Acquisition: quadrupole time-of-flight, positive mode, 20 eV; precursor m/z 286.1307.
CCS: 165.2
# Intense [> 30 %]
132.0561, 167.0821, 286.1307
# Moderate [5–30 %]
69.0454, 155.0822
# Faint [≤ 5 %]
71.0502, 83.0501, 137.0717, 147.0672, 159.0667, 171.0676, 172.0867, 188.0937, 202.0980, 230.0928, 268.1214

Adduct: [M+H]+
Which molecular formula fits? C14H15N5O2
Structure, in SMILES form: Cc1noc(C2OCCC2CNc2cnccc2C#N)n1
Exam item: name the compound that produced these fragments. 3-({[(2S,3S)-2-(3-methyl-1,2,4-oxadiazol-5-yl)oxolan-3-yl]methyl}amino)pyridine-4-carbonitrile
